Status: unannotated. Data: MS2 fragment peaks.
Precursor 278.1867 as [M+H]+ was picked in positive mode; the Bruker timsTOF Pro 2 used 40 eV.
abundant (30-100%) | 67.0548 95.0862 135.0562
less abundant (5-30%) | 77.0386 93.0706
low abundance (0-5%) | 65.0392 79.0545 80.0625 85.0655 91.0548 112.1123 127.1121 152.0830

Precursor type [M+H]+; M(neutral) = 278.1867 - 1.0073 = 277.1794 Da.
Note: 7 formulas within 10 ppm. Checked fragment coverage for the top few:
C8H23N9S -1.0 ppm, 95%
C15H23N3O2 +1.4 ppm, 100%
C12H24FN3O3 -2.7 ppm, 97%
C10H24ClN7 +4.5 ppm, 85%
Of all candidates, C15H23N3O2 explains the product ions best (+1.4 ppm, RDBE 6).
Subformula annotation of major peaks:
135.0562 C7H7N2O+, loss of C8H17NO
95.0862 C7H11+, loss of C8H13N3O2
93.0706 C7H9+, loss of C8H15N3O2
91.0548 C7H7+, loss of C8H17N3O2
67.0548 C5H7+, loss of C10H17N3O2
Result: N-(3-methoxy-2,2,3-trimethylcyclobutyl)-1H,4H,5H,6H-cyclopenta[c]pyrazole-3-carboxamide | C15H23N3O2 | COC1(C)CC(NC(=O)c2n[nH]c3c2CCC3)C1(C)C
